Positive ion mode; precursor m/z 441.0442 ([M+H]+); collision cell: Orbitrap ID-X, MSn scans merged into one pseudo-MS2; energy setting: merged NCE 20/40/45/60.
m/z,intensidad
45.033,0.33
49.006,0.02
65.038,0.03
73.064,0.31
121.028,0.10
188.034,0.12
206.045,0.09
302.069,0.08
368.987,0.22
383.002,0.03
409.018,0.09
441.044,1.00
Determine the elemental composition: C21H17BrN2O4
Assigned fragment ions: 409.018 C20H14BrN2O3+; 368.987 C17H10BrN2O3+; 302.069 C18H10N2O3+; 73.064 C4H9O+; 45.033 C2H5O+
Report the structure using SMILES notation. COCCCn1c(-c2ccc(Br)cc2)nc2oc3ccccc3c(=O)c2c1=O
